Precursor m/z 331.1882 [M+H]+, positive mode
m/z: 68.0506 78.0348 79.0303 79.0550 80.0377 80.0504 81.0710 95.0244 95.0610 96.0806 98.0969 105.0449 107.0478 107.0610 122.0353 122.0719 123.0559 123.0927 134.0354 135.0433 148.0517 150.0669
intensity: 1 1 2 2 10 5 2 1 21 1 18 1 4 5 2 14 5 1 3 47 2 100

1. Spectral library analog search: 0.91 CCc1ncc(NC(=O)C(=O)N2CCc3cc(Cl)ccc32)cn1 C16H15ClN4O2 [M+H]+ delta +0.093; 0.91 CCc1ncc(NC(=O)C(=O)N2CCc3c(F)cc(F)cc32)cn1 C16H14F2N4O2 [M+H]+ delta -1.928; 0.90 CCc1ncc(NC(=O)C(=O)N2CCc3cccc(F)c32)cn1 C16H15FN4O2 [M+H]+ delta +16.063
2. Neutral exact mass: 330.1804
3. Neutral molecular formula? C16H22N6O2
4. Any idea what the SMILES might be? CCc1ncc(NC(=O)N2CCCCCC2c2noc(C)n2)cn1
5. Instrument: Bruker timsTOF Pro 2
6. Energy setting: 60 eV
7. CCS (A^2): 183.5
